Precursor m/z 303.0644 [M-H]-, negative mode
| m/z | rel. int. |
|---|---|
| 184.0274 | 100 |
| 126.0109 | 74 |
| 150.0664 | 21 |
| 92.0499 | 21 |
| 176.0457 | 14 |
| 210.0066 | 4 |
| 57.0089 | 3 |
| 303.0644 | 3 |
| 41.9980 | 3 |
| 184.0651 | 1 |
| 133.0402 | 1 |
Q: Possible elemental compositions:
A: C14H12F4O3 (-1.9 ppm), C14H13ClN4O2 (-3.4 ppm), C9H10F2N6O4 (-4.9 ppm); 36 CHNOPSFCl formulas within 5 ppm
Q: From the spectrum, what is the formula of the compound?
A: C14H13ClN4O2
Q: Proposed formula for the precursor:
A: C14H12ClN4O2-
Q: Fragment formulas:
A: 210.0066 C8H5ClN3O2-; 176.0457 C8H6N3O2-; 92.0499 C6H6N-
Q: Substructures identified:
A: urea, benzene ring, aryl chloride
Q: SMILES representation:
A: O=C(NNC(=O)Nc1ccc(Cl)cc1)Nc1ccccc1
Q: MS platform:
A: Orbitrap ID-X
Q: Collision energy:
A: NCE 15/20/60 merged
